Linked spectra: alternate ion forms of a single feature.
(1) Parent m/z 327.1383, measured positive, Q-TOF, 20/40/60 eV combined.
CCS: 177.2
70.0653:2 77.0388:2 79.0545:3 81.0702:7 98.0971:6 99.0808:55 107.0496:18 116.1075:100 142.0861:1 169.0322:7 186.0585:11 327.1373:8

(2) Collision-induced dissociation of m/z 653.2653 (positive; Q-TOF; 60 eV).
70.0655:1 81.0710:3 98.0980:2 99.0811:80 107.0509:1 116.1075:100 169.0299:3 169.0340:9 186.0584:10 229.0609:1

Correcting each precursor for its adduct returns 326.1310 from 327.1383 as [M+H]+, 326.1290 from 653.2653 as [2M+H]+.
FORMULA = C15H22N2O4S
FRAGMENTS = from the [M+H]+ precursor, 186.0585 C8H12NO2S+; 169.0322 C8H9O2S+; 116.1075 C6H14NO+; 107.0496 C7H7O+; 99.0808 C6H11O+
SMILES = CC(NC(=O)NCc1ccc(S(C)(=O)=O)cc1)C1CCCO1
